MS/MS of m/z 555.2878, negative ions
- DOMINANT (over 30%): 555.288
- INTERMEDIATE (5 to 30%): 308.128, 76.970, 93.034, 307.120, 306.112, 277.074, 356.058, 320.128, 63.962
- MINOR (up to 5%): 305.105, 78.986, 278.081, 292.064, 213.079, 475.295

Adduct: [M-H]-
Candidate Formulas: C25H47Cl2FN4O4 (-1.4 ppm), C19H41F5N8O3S (+1.5 ppm), C27H48F3O4PS (-2.2 ppm), C31H44N2O5S (-3.6 ppm); 140 CHNOPSFCl formulas within 5 ppm
Formula: C31H44N2O5S
Fragments: 308.128 C19H18NO3-, 307.120 C19H17NO3-, 306.112 C19H16NO3-, 93.034 C6H5O-, 76.970 CHO2S-
Smiles: CCCCc1oc2ccc(NS(C)(=O)=O)cc2c1C(=O)c1ccc(OCCCN(CCCC)CCCC)cc1
Name: Dronedarone
Instrument: Orbitrap ID-X
Collision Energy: stepped or merged NCE 20/60
